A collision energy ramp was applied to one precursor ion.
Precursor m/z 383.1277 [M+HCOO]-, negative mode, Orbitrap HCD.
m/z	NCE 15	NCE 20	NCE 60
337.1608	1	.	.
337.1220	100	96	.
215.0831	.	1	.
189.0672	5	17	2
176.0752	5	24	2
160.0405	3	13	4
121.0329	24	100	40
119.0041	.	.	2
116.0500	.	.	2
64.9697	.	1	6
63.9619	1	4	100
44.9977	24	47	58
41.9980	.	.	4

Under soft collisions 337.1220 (C16H21N2O4S-) leads; under hard collisions 63.9619 (O2S-) leads.
What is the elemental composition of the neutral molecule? C16H22N2O4S
Enter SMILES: CC(C)CS(=O)(=O)C1CN(C(=O)CNC(=O)c2ccccc2)C1
